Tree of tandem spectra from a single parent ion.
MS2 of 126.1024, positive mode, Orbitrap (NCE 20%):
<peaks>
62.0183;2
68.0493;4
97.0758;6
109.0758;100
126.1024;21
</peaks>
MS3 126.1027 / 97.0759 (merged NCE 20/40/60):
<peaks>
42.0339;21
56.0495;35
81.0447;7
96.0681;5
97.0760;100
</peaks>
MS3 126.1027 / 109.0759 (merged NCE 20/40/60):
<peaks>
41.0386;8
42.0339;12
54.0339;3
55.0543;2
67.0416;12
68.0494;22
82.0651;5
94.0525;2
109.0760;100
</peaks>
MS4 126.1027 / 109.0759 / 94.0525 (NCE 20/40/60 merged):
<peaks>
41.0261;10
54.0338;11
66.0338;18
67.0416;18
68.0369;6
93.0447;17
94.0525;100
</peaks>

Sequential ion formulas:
C6H12N3+, minus CH3N gives C5H9N2+
C6H12N3+, minus H3N gives C6H9N2+, minus CH3 gives C5H6N2+
Question: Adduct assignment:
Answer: [M+H]+
Question: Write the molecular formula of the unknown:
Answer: C6H11N3
Question: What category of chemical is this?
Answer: Amines
Question: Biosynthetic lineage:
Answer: Alkaloids > Histidine alkaloids > Imidazole alkaloids
Question: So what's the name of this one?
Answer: 1-Methylhistamine
Question: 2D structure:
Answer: Cn1cnc(CCN)c1
Question: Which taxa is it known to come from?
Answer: Homo sapiens
